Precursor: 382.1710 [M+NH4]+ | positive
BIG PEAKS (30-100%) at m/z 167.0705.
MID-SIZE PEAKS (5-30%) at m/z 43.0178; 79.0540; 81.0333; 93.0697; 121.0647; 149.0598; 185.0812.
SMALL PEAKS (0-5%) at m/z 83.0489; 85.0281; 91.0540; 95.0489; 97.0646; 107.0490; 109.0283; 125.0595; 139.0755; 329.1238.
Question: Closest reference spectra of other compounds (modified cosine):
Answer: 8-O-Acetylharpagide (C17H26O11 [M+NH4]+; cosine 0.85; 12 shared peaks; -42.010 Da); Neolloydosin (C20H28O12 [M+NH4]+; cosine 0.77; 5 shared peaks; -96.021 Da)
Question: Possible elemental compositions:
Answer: C15H24O10 (+0.6 ppm), C17H21FN4O2S (+0.7 ppm), C13H26F2O7S (+1.2 ppm); 47 CHNOPSFCl formulas within 5 ppm
Question: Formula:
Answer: C15H24O10
Question: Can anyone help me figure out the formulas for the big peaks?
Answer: 185.0812 C9H13O4+; 167.0705 C9H11O3+; 149.0598 C9H9O2+; 121.0647 C8H9O+; 93.0697 C7H9+; 81.0333 C5H5O+; 79.0540 C6H7+; 43.0178 C2H3O+
Question: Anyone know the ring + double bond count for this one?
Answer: 4
Question: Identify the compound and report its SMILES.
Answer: CC1(O)CC(O)C2(O)C=COC(OC3OC(CO)C(O)C(O)C3O)C12
Question: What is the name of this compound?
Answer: Harpagide
Question: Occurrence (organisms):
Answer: Scrophularia ningpoensis, Harpagophytum procumbens, Ajuga reptans, among others
Question: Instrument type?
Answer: Orbitrap ID-X
Question: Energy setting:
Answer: NCE 15/20/60 merged
